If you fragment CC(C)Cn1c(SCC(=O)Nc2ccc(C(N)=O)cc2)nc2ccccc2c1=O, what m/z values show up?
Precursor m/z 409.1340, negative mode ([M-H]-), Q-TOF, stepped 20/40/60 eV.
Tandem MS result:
moz: [233.076,335.153,217.099,409.135,177.013,152.018,279.090,160.052]
h: [100,61,59,23,19,19,13,8]
CCS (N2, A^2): 208.3
